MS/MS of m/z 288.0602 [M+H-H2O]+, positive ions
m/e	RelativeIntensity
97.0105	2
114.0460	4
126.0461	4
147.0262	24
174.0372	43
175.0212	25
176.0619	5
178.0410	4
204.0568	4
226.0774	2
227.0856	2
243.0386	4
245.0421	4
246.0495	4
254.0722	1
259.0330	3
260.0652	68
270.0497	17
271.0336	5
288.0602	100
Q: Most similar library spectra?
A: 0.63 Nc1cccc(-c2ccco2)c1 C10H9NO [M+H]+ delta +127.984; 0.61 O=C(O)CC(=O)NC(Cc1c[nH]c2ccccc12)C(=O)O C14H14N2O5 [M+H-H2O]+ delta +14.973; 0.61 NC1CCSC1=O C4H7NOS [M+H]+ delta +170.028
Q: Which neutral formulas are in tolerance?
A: C14H12FN3O2S (+0.2 ppm), C14H9F6N (-1.4 ppm), C8H18Cl2FN5S (-3.0 ppm), C13H11N3O6 (-4.3 ppm); 27 CHNOPSFCl formulas within 5 ppm
Q: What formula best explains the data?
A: C14H12FN3O2S
Q: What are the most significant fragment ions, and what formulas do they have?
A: 270.0497 C14H9FN3S+; 260.0652 C13H11FN3S+; 175.0212 C10H7OS+; 174.0372 C10H8NS+; 147.0262 C9H7S+
Q: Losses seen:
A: H2O (water) to 270.0497; CO (carbon monoxide) to 260.0652
Q: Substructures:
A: alcohol, furan, thiophene, pyrimidine, aryl fluoride
Q: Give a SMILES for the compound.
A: OC(CNc1ncc(F)cn1)(c1ccoc1)c1cccs1
Q: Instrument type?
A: Orbitrap ID-X
Q: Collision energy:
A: 20% (normalized)
